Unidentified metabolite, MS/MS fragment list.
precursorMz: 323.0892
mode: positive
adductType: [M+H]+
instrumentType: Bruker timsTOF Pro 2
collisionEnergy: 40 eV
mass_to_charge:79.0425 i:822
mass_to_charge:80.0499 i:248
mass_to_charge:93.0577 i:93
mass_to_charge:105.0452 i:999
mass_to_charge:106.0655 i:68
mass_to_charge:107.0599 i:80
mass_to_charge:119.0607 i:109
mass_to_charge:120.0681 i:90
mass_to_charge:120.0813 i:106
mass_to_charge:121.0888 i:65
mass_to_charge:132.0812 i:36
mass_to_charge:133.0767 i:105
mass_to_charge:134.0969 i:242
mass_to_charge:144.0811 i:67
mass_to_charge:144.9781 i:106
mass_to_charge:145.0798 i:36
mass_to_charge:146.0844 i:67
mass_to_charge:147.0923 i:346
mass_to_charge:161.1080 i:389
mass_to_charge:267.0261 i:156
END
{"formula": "C15H18N2O2S2", "name": "4-{3,3-dimethyl-1-[(4-methylthiophen-2-yl)sulfonyl]azetidin-2-yl}pyridine", "smiles": "Cc1csc(S(=O)(=O)N2CC(C)(C)C2c2ccncc2)c1"}
